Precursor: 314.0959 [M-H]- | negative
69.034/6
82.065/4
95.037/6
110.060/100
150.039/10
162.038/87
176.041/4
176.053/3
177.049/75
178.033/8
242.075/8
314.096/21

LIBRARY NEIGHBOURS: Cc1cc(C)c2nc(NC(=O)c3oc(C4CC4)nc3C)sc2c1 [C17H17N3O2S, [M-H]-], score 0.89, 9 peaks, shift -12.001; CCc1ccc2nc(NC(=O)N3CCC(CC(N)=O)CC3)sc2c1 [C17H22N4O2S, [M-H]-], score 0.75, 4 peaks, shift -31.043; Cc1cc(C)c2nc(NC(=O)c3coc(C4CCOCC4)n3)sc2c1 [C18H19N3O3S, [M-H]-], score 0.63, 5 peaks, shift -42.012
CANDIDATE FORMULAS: C16H17N3O2S (-3.1 ppm), C11H20F2NO5P (-4.9 ppm), C14H22NO3PS (-8.3 ppm); 50 CHNOPSFCl formulas within 10 ppm
FORMULA: C16H17N3O2S
PRECURSOR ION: C16H16N3O2S-
FRAGMENTS: 242.075 C13H12N3S-; 177.049 C9H9N2S-; 176.041 C9H8N2S-; 162.038 C9H8NS-; 150.039 C8H8NS-; 110.060 C6H8NO-; 95.037 C5H5NO-; 82.065 C5H8N-
SMILES: CCc1nc(C)c(C(=O)Nc2nc3c(C)cc(C)cc3s2)o1
INSTRUMENT: Bruker timsTOF Pro 2
COLLISION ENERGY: 40 eV
CCS: 194.5
